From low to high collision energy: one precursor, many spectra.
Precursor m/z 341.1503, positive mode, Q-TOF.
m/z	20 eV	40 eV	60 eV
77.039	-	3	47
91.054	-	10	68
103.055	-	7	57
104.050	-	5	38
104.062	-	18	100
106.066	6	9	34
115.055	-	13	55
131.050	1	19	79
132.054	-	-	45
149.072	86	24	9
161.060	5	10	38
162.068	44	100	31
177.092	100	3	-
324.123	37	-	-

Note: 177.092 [C11H13O2+] is the top peak at low CE, replaced by 104.062 [C8H8+] once the energy is high.
1. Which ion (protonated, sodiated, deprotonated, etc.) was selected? [M+H]+
2. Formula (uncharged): C19H20N2O4
3. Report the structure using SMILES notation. C=CCc1ccc(OCC(=O)Nc2cccc(C(N)=O)c2)c(OC)c1
